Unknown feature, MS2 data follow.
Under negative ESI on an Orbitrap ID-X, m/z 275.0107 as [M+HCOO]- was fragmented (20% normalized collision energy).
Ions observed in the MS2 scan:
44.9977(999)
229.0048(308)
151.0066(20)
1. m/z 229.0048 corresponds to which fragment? C8H7Cl2N4-
2. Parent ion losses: CH2O2 (formic acid from the adduct) to 229.0048
3. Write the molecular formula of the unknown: C8H8Cl2N4
4. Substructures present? guanidine; benzene ring; aryl chloride
5. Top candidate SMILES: NC(N)=NN=Cc1cccc(Cl)c1Cl
